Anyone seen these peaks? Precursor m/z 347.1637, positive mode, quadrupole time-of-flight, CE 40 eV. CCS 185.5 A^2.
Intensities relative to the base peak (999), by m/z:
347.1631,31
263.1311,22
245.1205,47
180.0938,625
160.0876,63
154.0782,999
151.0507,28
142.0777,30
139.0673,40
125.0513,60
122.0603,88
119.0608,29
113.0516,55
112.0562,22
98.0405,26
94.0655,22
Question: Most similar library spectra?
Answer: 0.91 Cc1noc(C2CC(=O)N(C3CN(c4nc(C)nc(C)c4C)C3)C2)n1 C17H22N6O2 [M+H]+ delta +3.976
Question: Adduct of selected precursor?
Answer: [M+H]+
Question: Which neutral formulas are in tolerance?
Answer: C16H19FN6O2 (+3.1 ppm), C12H24F2N2O7 (+3.7 ppm), C14H29F2O3PS (+6.1 ppm), C12H28Cl2N4O3 (+7.4 ppm), C24H20F2 (+9.0 ppm); 65 CHNOPSFCl formulas within 10 ppm
Question: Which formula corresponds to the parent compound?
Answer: C16H19FN6O2
Question: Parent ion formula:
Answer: C16H20FN6O2+
Question: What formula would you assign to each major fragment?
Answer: 180.0938 C9H11FN3+, 154.0782 C7H9FN3+, 122.0603 C7H8NO+
Question: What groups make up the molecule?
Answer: lactam, pyrimidine, aryl fluoride
Question: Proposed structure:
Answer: Cc1noc(C2CC(=O)N(C3CN(c4nc(C)nc(C)c4F)C3)C2)n1
